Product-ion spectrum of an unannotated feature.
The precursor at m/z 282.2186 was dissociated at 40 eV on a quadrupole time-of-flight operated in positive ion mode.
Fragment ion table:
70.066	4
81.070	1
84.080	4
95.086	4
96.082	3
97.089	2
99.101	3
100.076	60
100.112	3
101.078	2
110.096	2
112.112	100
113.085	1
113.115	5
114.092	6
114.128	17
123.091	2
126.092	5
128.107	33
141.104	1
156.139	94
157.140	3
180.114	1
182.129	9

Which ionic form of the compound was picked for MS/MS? [M+H]+
Q: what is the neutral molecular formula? C15H27N3O2
Functional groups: tertiary amine
Candidate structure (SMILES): CC(C)C1CN(Cc2noc(C(C)(C)C)n2)CCCO1
